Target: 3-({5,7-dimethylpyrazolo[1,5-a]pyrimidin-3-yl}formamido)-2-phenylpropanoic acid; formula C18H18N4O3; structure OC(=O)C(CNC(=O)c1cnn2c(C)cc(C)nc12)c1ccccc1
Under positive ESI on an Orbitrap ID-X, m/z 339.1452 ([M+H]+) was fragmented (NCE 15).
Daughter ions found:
>30%: 192.0765 | 5-30%: 174.0662, 203.0926, 321.1344, 339.1446
